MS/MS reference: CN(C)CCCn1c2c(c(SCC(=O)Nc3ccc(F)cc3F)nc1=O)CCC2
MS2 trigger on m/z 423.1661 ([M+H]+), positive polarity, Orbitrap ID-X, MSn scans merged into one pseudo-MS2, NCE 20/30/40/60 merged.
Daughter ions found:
idx       m/e       height    label
1         42.0337   0.02      C2H4N+
2         58.0649   0.32      C3H8N+
3         84.0805   1.00      C5H10N+
4         86.0961   0.86      C5H12N+
5         161.0708  0.02      C9H9N2O+
6         190.1099  0.02      C11H14N2O+
7         195.0585  0.05      C9H11N2OS+
8         221.0742  0.05      C11H13N2OS+
9         223.0899  0.04      C11H15N2OS+
10        249.0690  0.05      C12H13N2O2S+
11        294.1270  0.43      C14H20N3O2S+
12        378.1082  0.09      C18H18F2N3O2S+
13        423.1662  0.13      C20H25F2N4O2S+
